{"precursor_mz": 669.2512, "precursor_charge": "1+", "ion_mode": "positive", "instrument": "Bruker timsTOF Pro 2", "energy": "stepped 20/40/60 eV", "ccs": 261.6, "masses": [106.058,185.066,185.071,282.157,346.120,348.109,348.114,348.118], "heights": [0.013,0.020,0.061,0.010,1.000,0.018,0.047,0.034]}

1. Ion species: [2M+Na]+
2. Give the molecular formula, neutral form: C15H21N3O3S
3. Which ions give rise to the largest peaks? 185.071 C11H9N2O+
4. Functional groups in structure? amide; sulfone; tertiary amine; pyridine; pyrrolidine
5. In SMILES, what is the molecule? Cc1cccc(C(=O)NC2CS(=O)(=O)CC2N2CCCC2)n1
